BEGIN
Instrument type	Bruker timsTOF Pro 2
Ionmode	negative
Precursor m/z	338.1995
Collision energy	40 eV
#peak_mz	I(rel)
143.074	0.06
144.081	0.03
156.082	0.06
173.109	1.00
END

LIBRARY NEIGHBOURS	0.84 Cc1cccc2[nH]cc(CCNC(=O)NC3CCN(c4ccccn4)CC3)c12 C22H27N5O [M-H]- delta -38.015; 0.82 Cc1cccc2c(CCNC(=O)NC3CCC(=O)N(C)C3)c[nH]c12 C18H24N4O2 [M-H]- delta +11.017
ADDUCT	[M-H]-
CANDIDATE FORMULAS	C17H30N3O2P (-2.3 ppm), C19H25N5O (+2.6 ppm), C14H25F4N5 (+6.4 ppm), C16H29N5OS (-7.4 ppm), C12H30N5O4P (+9.5 ppm); 21 CHNOPSFCl formulas within 10 ppm
FORMULA	C19H25N5O
RDBE	10
SMILES	Cc1nn(C)cc1C(C)NC(=O)NCCc1c[nH]c2c(C)cccc12
